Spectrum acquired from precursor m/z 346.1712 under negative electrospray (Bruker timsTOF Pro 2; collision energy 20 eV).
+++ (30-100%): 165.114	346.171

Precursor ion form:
[M-H]-
Which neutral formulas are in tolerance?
C17H25N5OS (+1.4 ppm), C12H20F3N9 (-2.6 ppm), C11H25ClF3N7 (-7.9 ppm), C17H30FNOS2 (+9.2 ppm); 36 CHNOPSFCl formulas within 10 ppm
Formula:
C17H25N5OS
Best-matching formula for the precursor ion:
C17H24N5OS-
Label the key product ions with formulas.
165.114 C8H13N4-
What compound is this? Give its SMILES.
Cc1nc(C2CCN(C(=O)Cc3csc(C(C)(C)C)n3)CC2)n[nH]1
